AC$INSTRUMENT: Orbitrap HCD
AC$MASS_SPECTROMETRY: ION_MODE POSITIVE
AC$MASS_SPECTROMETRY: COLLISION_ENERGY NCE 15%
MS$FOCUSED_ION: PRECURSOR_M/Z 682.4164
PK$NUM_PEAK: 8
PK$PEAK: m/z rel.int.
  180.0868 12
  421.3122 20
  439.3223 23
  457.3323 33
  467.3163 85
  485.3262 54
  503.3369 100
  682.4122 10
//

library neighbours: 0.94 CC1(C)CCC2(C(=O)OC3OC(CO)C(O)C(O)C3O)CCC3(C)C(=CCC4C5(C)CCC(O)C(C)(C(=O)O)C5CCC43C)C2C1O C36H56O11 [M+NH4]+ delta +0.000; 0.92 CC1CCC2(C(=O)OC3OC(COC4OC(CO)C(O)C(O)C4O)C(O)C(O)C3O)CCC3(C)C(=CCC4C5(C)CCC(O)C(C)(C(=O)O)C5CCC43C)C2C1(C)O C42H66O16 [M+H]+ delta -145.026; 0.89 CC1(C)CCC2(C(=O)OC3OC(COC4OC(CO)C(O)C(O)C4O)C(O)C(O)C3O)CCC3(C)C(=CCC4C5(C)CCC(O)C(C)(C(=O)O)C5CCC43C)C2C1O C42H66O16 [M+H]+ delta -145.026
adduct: [M+NH4]+
formula: C36H56O11
np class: Terpenoids; Triterpenoids
name: Ilexsaponin A1
smiles: C12=CCC3C4(C)CCC(O)C(C)(C(=O)O)C4CCC3(C)C1(C)CCC1(C(=O)OC3OC(CO)C(O)C(O)C3O)CCC(C)C(C)(O)C21
reported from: Ilex pubescens, Ilex rotunda, Ilex pernyi, Ilex macropoda and others
